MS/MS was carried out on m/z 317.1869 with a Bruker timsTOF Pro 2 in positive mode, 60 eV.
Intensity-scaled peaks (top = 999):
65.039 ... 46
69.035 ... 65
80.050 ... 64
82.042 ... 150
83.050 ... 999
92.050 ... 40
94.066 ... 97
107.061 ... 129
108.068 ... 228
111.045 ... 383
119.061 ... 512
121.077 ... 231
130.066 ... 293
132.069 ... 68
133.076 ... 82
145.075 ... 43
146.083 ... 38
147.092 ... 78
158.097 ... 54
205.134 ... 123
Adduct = [M+H]+
Candidate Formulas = C11H24N8OS (+0.8 ppm), C18H24N2O3 (+2.9 ppm), C12H26F2N2O5 (-4.3 ppm), C14H28F3O2P (+5.4 ppm); 25 CHNOPSFCl formulas within 10 ppm
Formula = C18H24N2O3
Fragments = 119.061 C7H7N2+, 111.045 C6H7O2+, 83.050 C5H7O+
Smiles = OCc1ccc(CNc2ccccc2N2CCC(CO)CC2)o1
Name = {5-[({2-[4-(hydroxymethyl)piperidin-1-yl]phenyl}amino)methyl]furan-2-yl}methanol
